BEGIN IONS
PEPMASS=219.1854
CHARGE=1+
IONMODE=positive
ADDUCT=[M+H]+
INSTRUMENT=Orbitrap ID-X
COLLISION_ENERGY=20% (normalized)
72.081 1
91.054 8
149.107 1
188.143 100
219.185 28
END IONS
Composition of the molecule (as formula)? C14H22N2
Identify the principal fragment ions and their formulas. 188.143 C13H18N+, 91.054 C7H7+
functional_groups: secondary amine; tertiary amine; benzene ring; piperidine
Q: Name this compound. 1-BENZYL-N,4-DIMETHYLPIPERIDIN-3-AMINE
SMILES: CNC1CN(Cc2ccccc2)CCC1C
